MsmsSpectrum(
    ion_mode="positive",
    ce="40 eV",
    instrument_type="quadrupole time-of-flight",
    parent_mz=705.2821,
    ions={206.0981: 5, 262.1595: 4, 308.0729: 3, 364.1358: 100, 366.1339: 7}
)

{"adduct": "[2M+Na]+", "formula": "C17H24FNO3S", "precursor_ion": "C34H48F2N2NaO6S2+", "smiles": "CC(C)(C)N(CCS(C)(=O)=O)C(=O)C1CC1c1ccccc1F"}
